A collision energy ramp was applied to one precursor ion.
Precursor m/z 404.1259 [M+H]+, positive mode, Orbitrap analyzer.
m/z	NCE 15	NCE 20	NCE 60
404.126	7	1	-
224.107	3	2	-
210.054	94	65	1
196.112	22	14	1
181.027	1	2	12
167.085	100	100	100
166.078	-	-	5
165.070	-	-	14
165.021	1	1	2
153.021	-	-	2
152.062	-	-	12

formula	C22H18ClN5O
smiles	O=C(NCc1nnnn1-c1ccc(Cl)cc1)C(c1ccccc1)c1ccccc1
